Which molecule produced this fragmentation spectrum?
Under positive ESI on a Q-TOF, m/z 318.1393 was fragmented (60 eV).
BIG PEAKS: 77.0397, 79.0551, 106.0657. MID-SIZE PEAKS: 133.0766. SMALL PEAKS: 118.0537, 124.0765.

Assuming [M+H]+, subtracting the adduct gives 318.1393 - 1.0073 = 317.1320 Da for the neutral.
Of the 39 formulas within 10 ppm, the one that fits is C15H19N5OS (+3.1 ppm, RDBE 9).
My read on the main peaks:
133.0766 C8H9N2+, loss of C7H11N3OS
106.0657 C7H8N+, loss of C8H12N4OS
77.0397 C6H5+, loss of C9H15N5OS
Product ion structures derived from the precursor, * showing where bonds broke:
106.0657 *c1cc(CC)ccn1
Annotation: CCc1ccnc(C(=O)N2CCN(c3nc(C)ns3)CC2)c1, C15H19N5OS
